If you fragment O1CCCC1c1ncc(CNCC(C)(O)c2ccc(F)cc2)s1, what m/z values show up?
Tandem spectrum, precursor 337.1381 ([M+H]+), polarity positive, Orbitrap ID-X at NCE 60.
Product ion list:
s [> 30 %]	98.0056, 94.0284, 126.0006, 135.0677, 112.0213, 140.0163
m [5–30 %]	134.0599, 99.0134
